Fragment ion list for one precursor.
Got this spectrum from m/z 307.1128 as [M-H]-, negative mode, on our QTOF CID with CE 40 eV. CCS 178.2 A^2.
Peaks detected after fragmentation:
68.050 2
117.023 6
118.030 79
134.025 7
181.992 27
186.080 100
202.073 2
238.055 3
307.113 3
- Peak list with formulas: 186.080 C11H10N2O-, 181.992 C7H4NO3S-, 118.030 C7H4NO-, 117.023 C7H3NO-
- Calculated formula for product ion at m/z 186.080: C11H10N2O-
- What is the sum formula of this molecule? C15H20N2O3S
- Connectivity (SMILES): CC(C)(C#N)C(=O)Nc1ccc(S(=O)(=O)C(C)(C)C)cc1
